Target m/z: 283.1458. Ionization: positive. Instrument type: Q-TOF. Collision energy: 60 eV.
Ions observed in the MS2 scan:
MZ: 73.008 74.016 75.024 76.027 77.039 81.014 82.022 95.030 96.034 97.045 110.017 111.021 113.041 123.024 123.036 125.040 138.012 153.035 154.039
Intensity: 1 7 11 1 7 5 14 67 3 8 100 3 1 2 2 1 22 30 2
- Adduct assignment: [M+H]+
- Elemental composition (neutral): C14H19FN2O3
- What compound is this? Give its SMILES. COc1ccc(F)cc1C(=O)NCC1CN(C)CCO1
- Identify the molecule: 5-fluoro-2-methoxy-N-[(4-methylmorpholin-2-yl)methyl]benzamide
